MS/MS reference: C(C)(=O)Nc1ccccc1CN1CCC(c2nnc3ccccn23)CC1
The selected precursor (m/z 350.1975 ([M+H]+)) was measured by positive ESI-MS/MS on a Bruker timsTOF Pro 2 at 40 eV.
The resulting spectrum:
82.066 3 C5H8N+
95.060 2
106.066 48 C7H8N+
120.056 4 C6H6N3+
130.066 4 C9H8N+
148.076 41 C9H10NO+
186.103 3 C11H12N3+
201.114 4 C11H13N4+
203.130 100 C11H15N4+
CCS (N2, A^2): 184.1
